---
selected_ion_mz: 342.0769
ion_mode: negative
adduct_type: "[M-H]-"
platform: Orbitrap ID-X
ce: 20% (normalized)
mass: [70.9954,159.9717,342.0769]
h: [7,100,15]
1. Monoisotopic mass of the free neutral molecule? 343.0854
2. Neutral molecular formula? C15H19Cl2N3O2
3. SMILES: O=C(Nc1ccc(Cl)c(Cl)c1)NC1CN(C2CCOCC2)C1
